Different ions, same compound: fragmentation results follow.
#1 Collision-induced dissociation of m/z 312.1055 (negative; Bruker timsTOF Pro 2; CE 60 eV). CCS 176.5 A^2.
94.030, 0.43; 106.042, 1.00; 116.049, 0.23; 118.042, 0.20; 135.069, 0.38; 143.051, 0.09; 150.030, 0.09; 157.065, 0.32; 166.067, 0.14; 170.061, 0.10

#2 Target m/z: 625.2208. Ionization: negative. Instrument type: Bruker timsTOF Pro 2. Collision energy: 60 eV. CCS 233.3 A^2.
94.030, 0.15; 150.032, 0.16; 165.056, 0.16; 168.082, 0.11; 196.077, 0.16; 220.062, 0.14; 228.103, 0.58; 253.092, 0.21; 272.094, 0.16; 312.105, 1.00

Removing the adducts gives 313.1128 from 312.1055 as [M-H]-, 313.1140 from 625.2208 as [2M-H]-.
What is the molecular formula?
C15H17F2NO4
Assign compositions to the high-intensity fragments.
from the [2M-H]- precursor, 312.105 C15H16F2NO4-, 228.103 C14H14NO2-, 165.056 C9H9O3-, 150.032 C8H6O3-, 94.030 C5H4NO-
What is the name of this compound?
rac-4-(2-{[(1R,3S)-2,2-difluoro-3-methylcyclopropyl]formamido}ethyl)-3-methoxybenzoic acid
SMILES:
COc1cc(C(=O)O)ccc1CCNC(=O)C1C(C)C1(F)F
